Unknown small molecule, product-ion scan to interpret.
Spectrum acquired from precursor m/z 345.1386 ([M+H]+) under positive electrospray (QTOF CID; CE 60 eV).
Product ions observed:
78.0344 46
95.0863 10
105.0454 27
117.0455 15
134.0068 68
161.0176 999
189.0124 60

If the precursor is [M+H]+, then M = 345.1386 - 1.0073 = 344.1313 Da.
Got 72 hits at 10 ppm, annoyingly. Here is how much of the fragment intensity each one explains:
C17H20N4O2S +1.8 ppm, 100%
C16H22ClFN2O3 +3.0 ppm, 100%
C12H21ClN8S +4.3 ppm, 100%
C14H18F2N4O4 +5.0 ppm, 100%
Fragments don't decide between C17H20N4O2S and C12H21ClN8S here. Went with C17H20N4O2S (+1.8 ppm, RDBE 10).
Product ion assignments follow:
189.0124 C9H5N2OS+, loss of C8H16N2O
161.0176 C8H5N2S+, loss of C9H16N2O2
78.0344 C5H4N+, loss of C12H17N3O2S
Assigned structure NC(=O)CCC1CCCN(C(=O)c2cnc(-c3ccccn3)s2)C1; molecular formula C17H20N4O2S.
